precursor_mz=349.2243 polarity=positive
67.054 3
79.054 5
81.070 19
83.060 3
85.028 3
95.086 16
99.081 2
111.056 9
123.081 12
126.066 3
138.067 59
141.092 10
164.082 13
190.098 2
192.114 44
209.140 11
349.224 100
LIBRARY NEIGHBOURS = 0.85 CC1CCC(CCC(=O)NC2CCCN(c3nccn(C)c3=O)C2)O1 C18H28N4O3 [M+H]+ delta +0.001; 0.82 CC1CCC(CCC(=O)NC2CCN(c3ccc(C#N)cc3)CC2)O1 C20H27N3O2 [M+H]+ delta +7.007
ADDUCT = [M+H]+
CANDIDATE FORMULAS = C18H28N4O3 (+2.5 ppm), C18H31ClF2N2 (+7.6 ppm), C23H28N2O (-9.0 ppm), C16H27F3N4O (+9.6 ppm); 21 CHNOPSFCl formulas within 10 ppm
FORMULA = C18H28N4O3
SMILES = CC1CCC(CCC(=O)NC2CCN(c3nccn(C)c3=O)CC2)O1
INSTRUMENT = Bruker timsTOF Pro 2
COLLISION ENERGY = 20/40/60 eV combined
CCS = 186.9
